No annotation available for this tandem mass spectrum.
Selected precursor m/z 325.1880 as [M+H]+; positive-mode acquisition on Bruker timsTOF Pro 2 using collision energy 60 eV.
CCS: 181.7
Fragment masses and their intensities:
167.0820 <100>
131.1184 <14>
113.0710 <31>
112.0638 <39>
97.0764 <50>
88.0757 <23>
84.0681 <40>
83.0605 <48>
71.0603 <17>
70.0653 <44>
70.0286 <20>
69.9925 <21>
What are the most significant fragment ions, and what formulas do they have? 167.0820 C8H11N2O2+; 113.0710 C5H9N2O+; 112.0638 C5H8N2O+; 97.0764 C5H9N2+; 88.0757 C4H10NO+; 84.0681 C4H8N2+; 83.0605 C4H7N2+; 70.0653 C4H8N+. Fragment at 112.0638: C5H8N2O+. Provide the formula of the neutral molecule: C15H24N4O4. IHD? 6. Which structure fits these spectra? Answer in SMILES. CC(C)(C)c1cc(NC(=O)C(=O)N2CCN(CCO)CC2)no1. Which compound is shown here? N-(5-tert-butyl-1,2-oxazol-3-yl)-2-[4-(2-hydroxyethyl)piperazin-1-yl]-2-oxoacetamide.
